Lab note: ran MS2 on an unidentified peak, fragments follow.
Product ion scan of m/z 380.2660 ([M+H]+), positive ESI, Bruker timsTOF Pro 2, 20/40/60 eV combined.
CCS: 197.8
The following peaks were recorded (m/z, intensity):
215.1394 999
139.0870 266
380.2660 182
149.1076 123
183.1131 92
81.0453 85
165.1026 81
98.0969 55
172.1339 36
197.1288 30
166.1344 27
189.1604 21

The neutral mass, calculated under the [M+H]+ assumption, is 380.2660 - 1.0073 = 379.2587 Da.
18 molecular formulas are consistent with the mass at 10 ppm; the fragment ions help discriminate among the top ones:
C19H33N5O3 +1.0 ppm, 100%
C17H30FN9 -5.5 ppm, 90%
C24H33N3O -9.6 ppm, 90%
m/z 183.1131 -> C9H15N2O2+ (from C19H33N5O3); no match within C17H30FN9.
Scoring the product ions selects C19H33N5O3 (mass error +1.0 ppm, RDBE 6).
Main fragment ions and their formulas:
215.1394 C10H19N2O3+, loss of C9H15N3
183.1131 C9H15N2O2+, loss of C10H19N3O
172.1339 C9H18NO2+, loss of C10H16N4O
165.1026 C9H13N2O+, loss of C10H21N3O2
149.1076 C9H13N2+, loss of C10H21N3O3
139.0870 C7H11N2O+, loss of C12H23N3O2
98.0969 C6H12N+, loss of C13H22N4O3
81.0453 C4H5N2+, loss of C15H29N3O3
Fragment-to-structure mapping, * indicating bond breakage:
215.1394 *C(=O)NC1CCN(CC(O)COC)CC1
183.1131 *CC(O)CN1CCC(NC(*)=O)CC1
172.1339 *C1CCN(CC(O)COC)CC1
149.1076 *Cc1ccn(C2CCCC2)n1
All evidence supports C19H33N5O3 with the connectivity COCC(O)CN1CCC(NC(=O)NCc2ccn(C3CCCC3)n2)CC1.
